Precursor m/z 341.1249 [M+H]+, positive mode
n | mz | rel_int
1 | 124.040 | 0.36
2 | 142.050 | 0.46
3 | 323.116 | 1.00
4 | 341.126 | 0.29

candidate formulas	C14H25FO4S2 (-0.6 ppm), C16H24Cl2F2O (+1.2 ppm), C17H16N4O4 (+1.4 ppm), C9H17F5N4O4 (+1.8 ppm), C15H21N2O5P (-3.5 ppm); 33 CHNOPSFCl formulas within 5 ppm
formula	C17H16N4O4
fragments	323.116 C17H15N4O3+, 124.040 C6H6NO2+
neutral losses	H2O (water) to 323.116
smiles	Cc1noc(C)c1C(=O)Nc1cccc(-n2ncc(C(=O)O)c2C)c1
instrument	Orbitrap ID-X
collision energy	NCE 30
